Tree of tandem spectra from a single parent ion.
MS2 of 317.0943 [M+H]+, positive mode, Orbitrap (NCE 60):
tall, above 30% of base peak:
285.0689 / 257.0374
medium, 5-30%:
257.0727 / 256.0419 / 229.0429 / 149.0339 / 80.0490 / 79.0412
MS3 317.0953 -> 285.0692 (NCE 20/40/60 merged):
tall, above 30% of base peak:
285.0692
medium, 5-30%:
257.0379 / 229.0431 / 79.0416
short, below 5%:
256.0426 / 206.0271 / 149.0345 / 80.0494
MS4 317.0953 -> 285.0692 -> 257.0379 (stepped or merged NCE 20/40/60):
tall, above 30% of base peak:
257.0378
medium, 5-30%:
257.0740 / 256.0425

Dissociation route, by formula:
C16H17N2O3S+ -(CH4O)-> C15H13N2O2S+ -(C2H4)-> C13H9N2O2S+
Determine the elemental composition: C16H16N2O3S. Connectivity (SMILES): COC(=O)c1c(NC(=O)c2ccncc2)sc2c1CCCC2.
